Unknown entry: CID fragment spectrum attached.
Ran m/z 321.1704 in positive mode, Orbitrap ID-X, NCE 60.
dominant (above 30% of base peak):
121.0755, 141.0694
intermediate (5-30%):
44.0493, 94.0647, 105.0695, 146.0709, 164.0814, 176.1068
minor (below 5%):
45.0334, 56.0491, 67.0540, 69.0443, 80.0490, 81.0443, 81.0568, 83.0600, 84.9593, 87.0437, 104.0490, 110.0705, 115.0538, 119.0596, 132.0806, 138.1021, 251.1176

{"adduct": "[M+H]+", "neutral_mass": "320.1637", "formula": "C19H20N4O", "rdbe": "12", "smiles": "O=C(NCc1cccc2ccccc12)NC1CCn2nccc2C1"}
